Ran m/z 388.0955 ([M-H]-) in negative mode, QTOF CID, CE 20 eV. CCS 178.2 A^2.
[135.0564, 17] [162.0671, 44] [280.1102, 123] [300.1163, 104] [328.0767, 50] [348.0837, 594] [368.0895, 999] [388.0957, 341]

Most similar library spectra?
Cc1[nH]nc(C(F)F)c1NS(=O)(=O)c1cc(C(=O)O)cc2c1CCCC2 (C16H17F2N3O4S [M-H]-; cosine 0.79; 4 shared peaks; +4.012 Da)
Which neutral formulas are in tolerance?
C9H18F3N9OS2 (0.0 ppm), C16H18F3N3O3S (+1.7 ppm), C14H29ClNO3PS2 (+3.3 ppm), C17H25FNO2PS2 (-5.3 ppm), C16H15F4N3O4 (+7.5 ppm); 151 CHNOPSFCl formulas within 10 ppm
Molecular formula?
C16H18F3N3O3S
What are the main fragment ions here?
368.0895 C16H16F2N3O3S-; 348.0837 C16H15FN3O3S-; 328.0767 C16H14N3O3S-
Which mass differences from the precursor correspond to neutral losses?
FH (hydrogen fluoride) to 368.0895
Sum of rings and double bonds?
8
Which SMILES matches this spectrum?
Cc1cc(C(=O)NCc2ccc(S(N)(=O)=O)cc2)c(C)n1CC(F)(F)F
Can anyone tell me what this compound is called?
2,5-dimethyl-N-[(4-sulfamoylphenyl)methyl]-1-(2,2,2-trifluoroethyl)-1H-pyrrole-3-carboxamide
